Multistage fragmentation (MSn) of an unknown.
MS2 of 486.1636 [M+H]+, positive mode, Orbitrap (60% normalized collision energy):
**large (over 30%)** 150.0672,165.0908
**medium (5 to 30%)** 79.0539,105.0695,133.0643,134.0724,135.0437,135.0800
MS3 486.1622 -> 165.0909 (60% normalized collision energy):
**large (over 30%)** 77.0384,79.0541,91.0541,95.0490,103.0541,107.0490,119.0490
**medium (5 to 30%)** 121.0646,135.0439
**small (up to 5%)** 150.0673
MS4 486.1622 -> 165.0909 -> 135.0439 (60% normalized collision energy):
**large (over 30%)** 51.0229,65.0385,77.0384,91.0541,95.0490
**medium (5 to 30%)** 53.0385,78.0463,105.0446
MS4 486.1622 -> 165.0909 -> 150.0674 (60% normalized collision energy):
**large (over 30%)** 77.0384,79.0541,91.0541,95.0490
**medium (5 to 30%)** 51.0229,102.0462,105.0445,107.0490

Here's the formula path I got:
C25H23F3N3O4+ -(C15H10F3N3O2)-> C10H13O2+ -(C2H6)-> C8H7O2+
C25H23F3N3O4+ -(C15H10F3N3O2)-> C10H13O2+ -(CH3)-> C9H10O2+
{"formula": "C25H22F3N3O4", "smiles": "COc1ccc(CCn2c(=O)c3ncccc3n(Cc3cccc(C(F)(F)F)c3)c2=O)cc1OC"}
